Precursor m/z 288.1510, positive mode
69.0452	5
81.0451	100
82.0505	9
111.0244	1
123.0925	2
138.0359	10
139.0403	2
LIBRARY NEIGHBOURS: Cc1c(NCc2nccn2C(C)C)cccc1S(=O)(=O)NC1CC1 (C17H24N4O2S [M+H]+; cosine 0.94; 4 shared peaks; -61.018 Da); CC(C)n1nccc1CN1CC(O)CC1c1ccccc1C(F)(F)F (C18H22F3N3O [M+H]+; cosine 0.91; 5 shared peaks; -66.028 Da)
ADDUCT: [M+H]+
FORMULA: C16H18FN3O
FRAGMENTS: 138.0359 C7H5FNO+, 81.0451 C4H5N2+, 69.0452 C3H5N2+
RDBE: 9
SMILES: C#CCOc1cc(F)ccc1NCc1nccn1C(C)C
INSTRUMENT: Bruker timsTOF Pro 2
COLLISION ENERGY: 60 eV
CCS: 165.5
